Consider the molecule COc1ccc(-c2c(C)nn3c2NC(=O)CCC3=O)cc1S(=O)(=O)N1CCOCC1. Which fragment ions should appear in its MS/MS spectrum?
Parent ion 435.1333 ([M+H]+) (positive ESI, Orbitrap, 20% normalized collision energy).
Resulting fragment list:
Major (over 30%) at m/z 284.1029 [C15H14N3O3+] 435.1328 [C19H23N4O6S+].
Moderate (5 to 30%) at m/z 86.0597 [C4H8NO+] 285.1108 302.1135.
Minor (up to 5%) at m/z 256.1079 [C14H14N3O2+] 366.0748.
